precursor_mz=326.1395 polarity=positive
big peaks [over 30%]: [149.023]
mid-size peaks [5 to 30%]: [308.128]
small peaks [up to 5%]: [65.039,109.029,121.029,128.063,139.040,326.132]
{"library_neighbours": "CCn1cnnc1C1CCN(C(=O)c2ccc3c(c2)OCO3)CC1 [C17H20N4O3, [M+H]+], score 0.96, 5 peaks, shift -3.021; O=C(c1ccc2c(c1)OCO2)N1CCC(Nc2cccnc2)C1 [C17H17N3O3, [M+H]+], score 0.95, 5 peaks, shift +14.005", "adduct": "[M+H]+", "neutral_mass": "325.1314", "formula": "C19H19NO4", "smiles": "c1ccc(C(O)(CNC(=O)c2ccc3c(c2)OCO3)C2CC2)cc1", "instrument": "Orbitrap ID-X", "collision_energy": "NCE 20/30/60 merged"}
